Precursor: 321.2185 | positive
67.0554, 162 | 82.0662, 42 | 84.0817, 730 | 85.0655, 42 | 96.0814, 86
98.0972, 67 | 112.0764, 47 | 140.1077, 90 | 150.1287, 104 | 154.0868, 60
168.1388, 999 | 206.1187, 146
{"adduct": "[M+H]+", "formula": "C18H28N2O3", "diagnostic_ions": "84.0817 = tetrahydropyridinium (piperidine type)", "groups": "alcohol, methoxy, tertiary amine, aniline nitrogen, benzene ring, piperidine", "smiles": "COc1cc(NC2CCN(CC3(O)CCC3)CC2)cc(OC)c1", "instrument": "Bruker timsTOF Pro 2", "collision_energy": "40 eV", "ccs": "183.0"}
